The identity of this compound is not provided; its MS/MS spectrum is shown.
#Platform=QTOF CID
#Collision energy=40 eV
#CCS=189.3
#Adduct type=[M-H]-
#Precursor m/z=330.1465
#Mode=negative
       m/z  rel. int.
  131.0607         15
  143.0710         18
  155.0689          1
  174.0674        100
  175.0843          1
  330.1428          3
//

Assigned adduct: [M-H]-. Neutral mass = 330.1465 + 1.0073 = 331.1538 Da.
How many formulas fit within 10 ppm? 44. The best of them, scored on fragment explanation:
C10H21N9O2S -0.3 ppm, 100%
C17H21N3O4 +1.7 ppm, 100%
C15H23F2N3OS +2.4 ppm, 100%
C11H22N7O3P +4.8 ppm, 100%
C10H18FN9O3 +6.4 ppm, 100%
Coverage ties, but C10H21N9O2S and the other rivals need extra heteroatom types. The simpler C17H21N3O4 is right (+1.7 ppm; RDBE 9).
MS2 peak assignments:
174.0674 C9H8N3O-, loss of C8H12O3
143.0710 C7H11O3-, loss of C10H9N3O
131.0607 C8H7N2-, loss of C9H13NO4
Substructure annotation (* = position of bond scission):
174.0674 *NC(=O)c1cn2ccc(C)cc2n1
143.0710 *C(C(=O)O)C1CCOCC1
131.0607 *c1cn2ccc(C)cc2n1
What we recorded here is 3-({7-methylimidazo[1,2-a]pyridin-2-yl}formamido)-2-(oxan-4-yl)propanoic acid, with formula C17H21N3O4 and SMILES O1CCC(C(CNC(=O)c2cn3ccc(C)cc3n2)C(=O)O)CC1.
